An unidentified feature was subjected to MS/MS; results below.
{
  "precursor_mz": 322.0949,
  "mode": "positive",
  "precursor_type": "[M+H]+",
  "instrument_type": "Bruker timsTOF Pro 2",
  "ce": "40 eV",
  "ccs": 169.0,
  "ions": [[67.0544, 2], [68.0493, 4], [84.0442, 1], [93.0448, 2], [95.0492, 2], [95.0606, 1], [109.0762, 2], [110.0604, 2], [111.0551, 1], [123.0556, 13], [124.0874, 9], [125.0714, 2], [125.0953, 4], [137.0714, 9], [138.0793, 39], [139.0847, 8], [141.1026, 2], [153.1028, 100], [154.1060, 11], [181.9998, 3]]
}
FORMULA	C11H14F3N5OS
SMILES	Cn1nc(CC)c(CNc2nnc(C(F)(F)F)s2)c1OC
